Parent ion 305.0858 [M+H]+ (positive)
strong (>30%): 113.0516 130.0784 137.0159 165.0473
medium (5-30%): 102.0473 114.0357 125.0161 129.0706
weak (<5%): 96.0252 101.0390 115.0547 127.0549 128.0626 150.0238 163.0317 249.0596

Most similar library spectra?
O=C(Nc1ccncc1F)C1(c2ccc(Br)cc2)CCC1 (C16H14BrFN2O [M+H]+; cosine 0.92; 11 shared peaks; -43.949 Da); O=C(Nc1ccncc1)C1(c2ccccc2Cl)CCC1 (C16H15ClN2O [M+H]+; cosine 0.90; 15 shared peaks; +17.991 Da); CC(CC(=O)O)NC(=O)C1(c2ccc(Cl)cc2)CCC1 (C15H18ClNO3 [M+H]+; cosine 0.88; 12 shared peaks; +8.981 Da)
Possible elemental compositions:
C10H22Cl2N2O2S (+2.0 ppm), C16H14ClFN2O (+2.2 ppm), C14H10F2N4O2 (+4.4 ppm), C11H23Cl2O3P (+7.7 ppm); 59 CHNOPSFCl formulas within 10 ppm
Formula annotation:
C16H14ClFN2O
Report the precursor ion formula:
C16H15ClFN2O+
Product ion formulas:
128.0626 C10H8+; 115.0547 C9H7+; 113.0516 C5H6FN2+
Title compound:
1-(4-chlorophenyl)-N-(3-fluoropyridin-4-yl)cyclobutane-1-carboxamide
Elucidated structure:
O=C(Nc1ccncc1F)C1(c2ccc(Cl)cc2)CCC1
Instrument:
Bruker timsTOF Pro 2
Energy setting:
40 eV
Collision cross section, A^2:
172.6
